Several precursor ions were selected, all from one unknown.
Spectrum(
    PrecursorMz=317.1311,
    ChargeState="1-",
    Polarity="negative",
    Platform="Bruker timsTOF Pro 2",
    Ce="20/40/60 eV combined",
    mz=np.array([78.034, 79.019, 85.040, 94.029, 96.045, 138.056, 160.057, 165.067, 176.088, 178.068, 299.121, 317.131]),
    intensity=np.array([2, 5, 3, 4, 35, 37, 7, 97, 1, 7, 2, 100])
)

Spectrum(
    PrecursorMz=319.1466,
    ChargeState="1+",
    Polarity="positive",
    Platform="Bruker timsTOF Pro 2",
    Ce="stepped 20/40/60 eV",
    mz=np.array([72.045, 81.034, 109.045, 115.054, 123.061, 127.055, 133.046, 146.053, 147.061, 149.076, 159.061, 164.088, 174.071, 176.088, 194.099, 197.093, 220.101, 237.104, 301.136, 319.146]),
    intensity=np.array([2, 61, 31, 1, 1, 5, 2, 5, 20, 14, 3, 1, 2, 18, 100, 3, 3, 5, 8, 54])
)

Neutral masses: 318.1384 from 317.1311 as [M-H]-; 318.1393 from 319.1466 as [M+H]+.
Neutral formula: C17H19FN2O3
Product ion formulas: from the [M-H]- precursor, 178.068 C10H9FNO-, 165.067 C8H9N2O2-, 160.057 C10H7FN-, 138.056 C7H8NO2-, 96.045 C5H6NO-
What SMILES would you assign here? O=C(CN1CC(O)CC1c1cccc(F)c1)NCc1ccco1
